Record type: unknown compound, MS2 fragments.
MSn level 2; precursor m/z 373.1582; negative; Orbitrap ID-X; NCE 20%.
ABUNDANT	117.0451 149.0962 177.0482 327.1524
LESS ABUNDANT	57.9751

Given [M+HCOO]-, one obtains M = 373.1582 - 44.9982 = 328.1600 Da.
Got 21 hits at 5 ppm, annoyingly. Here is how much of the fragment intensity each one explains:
C12H21FN8S +1.8 ppm, 88%
C11H20N8O4 -2.3 ppm, 98%
C19H24N2OS -2.9 ppm, 100%
Note: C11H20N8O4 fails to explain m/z 57.9751, but C19H24N2OS accounts for it as CNS-.
Scoring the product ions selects C19H24N2OS (mass error -2.9 ppm, RDBE 9).
Major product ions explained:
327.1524 C19H23N2OS-, loss of formic acid from the adduct (CH2O2)
177.0482 C9H9N2S-, loss of C11H16O3
149.0962 C10H13O-, loss of C10H12N2O2S
57.9751 CNS-, loss of C19H25NO3
Substructure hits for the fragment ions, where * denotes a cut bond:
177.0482 *CCNC(=S)Nc1ccccc1
149.0962 *Oc1ccc(C(C)(C)C)cc1
Result: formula C19H24N2OS, SMILES CC(C)(C)c1ccc(OCCNC(=S)Nc2ccccc2)cc1
